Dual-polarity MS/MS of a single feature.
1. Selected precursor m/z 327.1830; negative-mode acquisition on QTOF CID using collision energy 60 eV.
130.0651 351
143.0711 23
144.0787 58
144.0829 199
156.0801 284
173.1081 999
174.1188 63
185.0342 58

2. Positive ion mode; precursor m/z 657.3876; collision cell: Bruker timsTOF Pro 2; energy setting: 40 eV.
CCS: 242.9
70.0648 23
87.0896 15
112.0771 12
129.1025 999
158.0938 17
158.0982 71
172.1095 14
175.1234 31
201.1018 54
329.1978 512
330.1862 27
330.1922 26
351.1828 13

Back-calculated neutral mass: 328.1903 from 327.1830 as [M-H]-; 328.1902 from 657.3876 as [2M+H]+.
FORMULA	C18H24N4O2
FRAGMENTS	from the [2M+H]+ precursor, 329.1978 C18H25N4O2+; 201.1018 C12H13N2O+; 175.1234 C11H15N2+; 158.0982 C11H12N+; 129.1025 C6H13N2O+
SMILES	c1cc(C)cc2[nH]cc(CCNC(=O)NC3CCN(C(C)=O)C3)c12
NAME	3-[(3R)-1-acetylpyrrolidin-3-yl]-1-[2-(6-methyl-1H-indol-3-yl)ethyl]urea
